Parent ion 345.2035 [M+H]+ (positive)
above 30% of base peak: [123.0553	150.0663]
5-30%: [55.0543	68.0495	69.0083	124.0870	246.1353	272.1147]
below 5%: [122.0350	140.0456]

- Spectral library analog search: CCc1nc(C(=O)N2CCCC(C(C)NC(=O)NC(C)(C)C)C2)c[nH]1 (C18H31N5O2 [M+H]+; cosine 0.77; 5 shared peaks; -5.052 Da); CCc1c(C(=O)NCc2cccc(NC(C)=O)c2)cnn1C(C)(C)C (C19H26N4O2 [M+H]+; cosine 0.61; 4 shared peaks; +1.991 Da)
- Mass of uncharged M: 344.1961
- Candidate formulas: C17H24N6O2 (+0.4 ppm), C12H25ClN10 (+2.9 ppm), C12H24F4N6O (+4.2 ppm), C16H29ClN4O2 (-4.9 ppm); 18 CHNOPSFCl formulas within 5 ppm
- Proposed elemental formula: C17H24N6O2
- Main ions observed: 272.1147 C13H14N5O2+; 246.1353 C12H16N5O+; 150.0663 C7H8N3O+; 124.0870 C6H10N3+; 123.0553 C6H7N2O+; 68.0495 C4H6N+; 55.0543 C4H7+
- Translate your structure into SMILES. C1CC1c1cc(NC(=O)NC(C)(C)C)n(-c2nc(C)c(C)c(=O)[nH]2)n1
- Which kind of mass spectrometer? Orbitrap ID-X
- Which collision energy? NCE 60
